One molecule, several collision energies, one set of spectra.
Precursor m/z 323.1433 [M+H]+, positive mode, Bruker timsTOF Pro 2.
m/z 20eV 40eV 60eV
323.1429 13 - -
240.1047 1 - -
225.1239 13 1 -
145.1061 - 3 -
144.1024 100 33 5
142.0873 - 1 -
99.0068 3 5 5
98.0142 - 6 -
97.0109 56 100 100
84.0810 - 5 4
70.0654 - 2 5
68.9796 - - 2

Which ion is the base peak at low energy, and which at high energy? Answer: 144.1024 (C7H14NO2+) and 97.0109 (C5H5S+), respectively.
Peak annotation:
225.1239 C11H17N2O3+, 144.1024 C7H14NO2+, 97.0109 C5H5S+
Best-fit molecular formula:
C16H22N2O3S
Structure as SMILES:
Cc1cc(C2CCCN2CC(O)COCc2cccs2)on1
